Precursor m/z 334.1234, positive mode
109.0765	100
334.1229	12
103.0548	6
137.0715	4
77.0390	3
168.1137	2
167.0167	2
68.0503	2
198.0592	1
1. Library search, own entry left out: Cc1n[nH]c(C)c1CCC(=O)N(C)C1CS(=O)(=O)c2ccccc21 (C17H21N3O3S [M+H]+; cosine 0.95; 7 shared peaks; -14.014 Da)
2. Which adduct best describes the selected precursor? [M+H]+
3. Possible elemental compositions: C13H26ClF2NS2 (-0.6 ppm), C16H19N3O3S (+4.2 ppm), C11H26Cl2N3O2P (+6.5 ppm), C10H24NO9P (-8.2 ppm), C13H21ClFN5S (-8.7 ppm); 66 CHNOPSFCl formulas within 10 ppm
4. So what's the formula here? C16H19N3O3S
5. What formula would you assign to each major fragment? 137.0715 C7H9N2O+, 109.0765 C6H9N2+, 103.0548 C8H7+, 77.0390 C6H5+
6. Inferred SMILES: S1(=O)(=O)CC(N(C)C(=O)Cc2c(C)n[nH]c2C)c2ccccc21
7. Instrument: Bruker timsTOF Pro 2
8. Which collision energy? stepped 20/40/60 eV
9. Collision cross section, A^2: 181.3
